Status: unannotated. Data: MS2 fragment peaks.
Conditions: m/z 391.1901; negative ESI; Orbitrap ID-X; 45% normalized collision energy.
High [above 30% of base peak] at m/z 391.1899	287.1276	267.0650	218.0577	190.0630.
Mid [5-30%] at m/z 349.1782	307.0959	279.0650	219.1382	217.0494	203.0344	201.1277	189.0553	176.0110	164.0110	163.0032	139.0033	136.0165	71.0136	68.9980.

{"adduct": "[M-H]-", "formula": "C25H28O4", "class": "Phenylpropanoids and polyketides > Flavonoids > Flavans", "smiles": "CC(C)=CCCC(C)=CCc1c(O)cc(O)c2c1OC(c1ccccc1)CC2=O", "name": "8-[(2E)-3,7-dimethylocta-2,6-dienyl]-5,7-dihydroxy-2-phenyl-2,3-dihydrochromen-4-one"}
